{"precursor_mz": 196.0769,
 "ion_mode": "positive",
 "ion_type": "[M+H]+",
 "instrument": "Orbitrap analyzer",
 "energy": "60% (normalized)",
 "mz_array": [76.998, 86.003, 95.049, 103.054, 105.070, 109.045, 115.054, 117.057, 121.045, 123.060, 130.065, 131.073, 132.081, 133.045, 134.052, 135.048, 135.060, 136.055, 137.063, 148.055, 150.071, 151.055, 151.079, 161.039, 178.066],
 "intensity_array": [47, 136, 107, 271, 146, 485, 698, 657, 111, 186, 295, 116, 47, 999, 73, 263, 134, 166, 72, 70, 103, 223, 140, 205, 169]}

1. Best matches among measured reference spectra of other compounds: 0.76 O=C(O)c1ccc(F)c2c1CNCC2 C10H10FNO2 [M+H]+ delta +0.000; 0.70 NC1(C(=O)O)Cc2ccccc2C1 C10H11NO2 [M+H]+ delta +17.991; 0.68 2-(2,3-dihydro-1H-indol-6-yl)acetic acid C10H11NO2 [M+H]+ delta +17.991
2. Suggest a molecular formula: C10H10FNO2
3. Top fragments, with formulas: 133.045 C9H6F+, 130.065 C9H8N+, 117.057 C8H7N+, 115.054 C9H7+, 109.045 C7H6F+
4. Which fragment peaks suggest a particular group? 109.045 = fluorobenzyl
5. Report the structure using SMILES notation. C1NCCc2cc(F)cc(C(=O)O)c21
